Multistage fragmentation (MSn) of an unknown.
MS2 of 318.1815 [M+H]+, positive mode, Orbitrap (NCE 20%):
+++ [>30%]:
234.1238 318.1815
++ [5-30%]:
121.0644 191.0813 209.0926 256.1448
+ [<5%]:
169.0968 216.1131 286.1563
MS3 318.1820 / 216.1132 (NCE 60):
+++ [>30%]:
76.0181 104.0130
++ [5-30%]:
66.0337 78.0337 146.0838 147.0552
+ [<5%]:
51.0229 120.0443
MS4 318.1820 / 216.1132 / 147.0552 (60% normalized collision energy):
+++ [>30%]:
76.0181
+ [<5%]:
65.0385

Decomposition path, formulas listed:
C17H24N3O3+, minus C5H10O2 gives C12H14N3O+, minus C4H7N gives C8H7N2O+
FORMULA	C17H23N3O3
SMILES	CC(C)C(=O)Nc1cc(C(=O)N2CCOCC2C2CC2)ccn1
